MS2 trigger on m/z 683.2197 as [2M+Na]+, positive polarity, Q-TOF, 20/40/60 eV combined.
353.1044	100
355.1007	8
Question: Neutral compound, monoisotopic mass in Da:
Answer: 330.1150
Question: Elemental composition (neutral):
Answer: C16H18N4O2S
